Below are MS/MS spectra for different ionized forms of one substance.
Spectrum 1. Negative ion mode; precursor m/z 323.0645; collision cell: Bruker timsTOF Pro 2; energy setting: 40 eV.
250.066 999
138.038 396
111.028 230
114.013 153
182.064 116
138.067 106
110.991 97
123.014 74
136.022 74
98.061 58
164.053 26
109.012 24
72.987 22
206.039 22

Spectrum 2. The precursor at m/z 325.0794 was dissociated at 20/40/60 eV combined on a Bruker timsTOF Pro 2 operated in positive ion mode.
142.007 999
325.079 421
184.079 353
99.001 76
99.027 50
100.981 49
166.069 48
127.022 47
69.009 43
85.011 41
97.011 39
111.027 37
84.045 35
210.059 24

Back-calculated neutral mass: 324.0718 from 323.0645 as [M-H]-, 324.0721 from 325.0794 as [M+H]+.
1. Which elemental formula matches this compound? C13H16N4O2S2
2. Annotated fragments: from the [M+H]+ precursor, 184.079 C9H14NOS+, 166.069 C9H12NS+, 142.007 C4H4N3OS+, 99.027 C5H7S+, 99.001 C3H3N2S+
3. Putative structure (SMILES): Cc1nnc(NC(=O)N2CC(C)OC(c3ccsc3)C2)s1
